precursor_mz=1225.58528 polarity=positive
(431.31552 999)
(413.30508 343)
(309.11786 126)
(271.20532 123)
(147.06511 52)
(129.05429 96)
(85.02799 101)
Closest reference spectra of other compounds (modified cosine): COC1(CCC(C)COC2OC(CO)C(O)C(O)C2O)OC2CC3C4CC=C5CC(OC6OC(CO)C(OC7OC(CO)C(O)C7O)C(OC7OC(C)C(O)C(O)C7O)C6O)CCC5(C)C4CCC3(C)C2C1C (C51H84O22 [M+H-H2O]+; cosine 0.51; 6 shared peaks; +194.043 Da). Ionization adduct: [M+H]+. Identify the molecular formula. C57H92O28. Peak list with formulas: 309.11786 C12H21O9+, 147.06511 C6H11O4+, 129.05429 C6H9O3+, 85.02799 C4H5O2+. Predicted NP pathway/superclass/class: Terpenoids / Steroids / Furostane steroids. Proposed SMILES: CC1OC(OC2C(CO)OC(OC3CCC4(C)C(=CCC5C4CCC4(C)C5CC5OC6(CCC(C)(COC7OC(CO)C(O)C(O)C7O)O6)C(C)C54)C3)C(OC3OC(CO)C(O)C(OC4OC(CO)C(O)C(O)C4O)C3O)C2O)C(O)C(O)C1O. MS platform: Orbitrap ID-X. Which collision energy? NCE 20%.
